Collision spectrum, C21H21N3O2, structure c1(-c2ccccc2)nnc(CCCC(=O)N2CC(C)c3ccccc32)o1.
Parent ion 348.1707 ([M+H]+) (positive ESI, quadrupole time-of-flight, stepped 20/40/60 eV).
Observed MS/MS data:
77.039 [7] 104.050 [4] 105.034 [16] 119.061 [4] 130.066 [3] 134.097 [4] 187.087 [39] 215.082 [100] 348.171 [3]
